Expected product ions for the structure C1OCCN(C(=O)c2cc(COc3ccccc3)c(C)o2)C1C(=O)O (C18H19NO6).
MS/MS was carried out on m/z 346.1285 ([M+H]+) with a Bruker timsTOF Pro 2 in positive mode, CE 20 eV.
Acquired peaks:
>30%:
215.071
5-30%:
86.060 252.087 300.123 346.128
<5%:
206.082
